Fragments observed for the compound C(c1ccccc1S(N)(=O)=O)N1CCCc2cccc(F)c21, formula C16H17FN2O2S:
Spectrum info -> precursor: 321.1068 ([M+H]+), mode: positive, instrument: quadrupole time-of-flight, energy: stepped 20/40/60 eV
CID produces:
30-100%: m/z 150.073 [C9H9FN+]; 151.080; 321.107 [C16H18FN2O2S+]
5-30%: m/z 134.007; 135.049; 136.057 [C8H7FN+]; 165.071; 212.088 [C14H11FN+]; 220.113; 240.119 [C16H15FN+]; 304.081 [C16H15FNO2S+]
0-5%: m/z 109.011; 130.066; 166.069 [C9H12NS+]; 170.028 [C7H8NO2S+]; 286.071 [C16H13FNOS+]
Collision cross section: 163.1
